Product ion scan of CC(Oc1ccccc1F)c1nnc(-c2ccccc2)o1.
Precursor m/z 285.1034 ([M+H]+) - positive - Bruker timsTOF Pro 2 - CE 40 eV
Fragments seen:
abundant at m/z 105.0341 118.0534 173.0717 174.0787 [C10H10N2O+].
less abundant at m/z 77.0388 [C6H5+] 117.0703 130.0657.
CCS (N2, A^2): 163.7
